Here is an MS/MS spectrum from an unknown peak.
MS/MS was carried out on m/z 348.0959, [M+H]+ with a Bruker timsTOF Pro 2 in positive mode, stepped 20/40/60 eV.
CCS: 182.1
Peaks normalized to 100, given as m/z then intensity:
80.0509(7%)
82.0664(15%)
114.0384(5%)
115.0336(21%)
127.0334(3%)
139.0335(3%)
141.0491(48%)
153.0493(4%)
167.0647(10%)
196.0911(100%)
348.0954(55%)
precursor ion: C15H18N5OS2+
formula: C15H17N5OS2
rdbe: 10
groups: tertiary amine; aniline nitrogen; piperazine; thiophene; thiazole
smiles: Cc1csc(N2CCN(Cc3nc(-c4ccsc4)no3)CC2)n1
